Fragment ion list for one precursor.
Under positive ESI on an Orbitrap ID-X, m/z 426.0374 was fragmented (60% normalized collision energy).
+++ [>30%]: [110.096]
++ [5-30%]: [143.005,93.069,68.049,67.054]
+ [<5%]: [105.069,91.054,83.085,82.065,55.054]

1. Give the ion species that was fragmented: [M+H]+
2. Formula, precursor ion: C18H19BrClFN3O+
3. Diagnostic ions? 91.054 = benzyl/tropylium
4. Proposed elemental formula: C18H18BrClFN3O
5. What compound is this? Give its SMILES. O=C(Cc1c(F)cccc1Cl)N1C2CCC1CC(n1cc(Br)cn1)C2
